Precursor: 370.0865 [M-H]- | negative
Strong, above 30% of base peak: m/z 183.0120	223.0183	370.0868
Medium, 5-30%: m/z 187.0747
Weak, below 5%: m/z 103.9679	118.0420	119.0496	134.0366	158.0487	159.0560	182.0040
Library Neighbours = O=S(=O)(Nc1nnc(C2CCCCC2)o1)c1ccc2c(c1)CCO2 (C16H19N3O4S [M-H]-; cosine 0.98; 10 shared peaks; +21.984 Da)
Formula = C18H17N3O4S
Precursor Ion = C18H16N3O4S-
Fragments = 223.0183 C9H7N2O3S-; 183.0120 C8H7O3S-; 119.0496 C8H7O-
Rdbe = 12
Groups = sulfonamide, benzene ring
Name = N-[5-(2,4-dimethylphenyl)-1,3,4-oxadiazol-2-yl]-2,3-dihydro-1-benzofuran-5-sulfonamide
Smiles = Cc1ccc(-c2nnc(NS(=O)(=O)c3ccc4c(c3)CCO4)o2)c(C)c1
Instrument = Bruker timsTOF Pro 2
Collision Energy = stepped 20/40/60 eV
Ccs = 203.6
